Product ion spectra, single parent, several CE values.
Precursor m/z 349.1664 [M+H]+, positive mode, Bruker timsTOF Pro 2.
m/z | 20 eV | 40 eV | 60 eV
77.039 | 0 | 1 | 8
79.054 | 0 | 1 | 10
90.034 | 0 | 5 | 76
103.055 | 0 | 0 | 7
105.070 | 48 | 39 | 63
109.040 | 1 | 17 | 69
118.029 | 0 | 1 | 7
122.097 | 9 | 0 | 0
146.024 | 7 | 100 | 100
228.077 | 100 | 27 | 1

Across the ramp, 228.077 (C12H10N3O2+) is the base peak at the low end and 146.024 (C8H4NO2+) at the high end.
{"fragments": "228.077 C12H10N3O2+, 146.024 C8H4NO2+, 109.040 C5H5N2O+, 105.070 C8H9+, 90.034 C6H4N+, 79.054 C6H7+", "formula": "C20H20N4O2", "smiles": "Cc1ccc(CNC(=O)c2ccccc2NC(=O)c2ccnn2C)cc1", "name": "1-methyl-N-(2-{[(4-methylphenyl)methyl]carbamoyl}phenyl)-1H-pyrazole-5-carboxamide"}
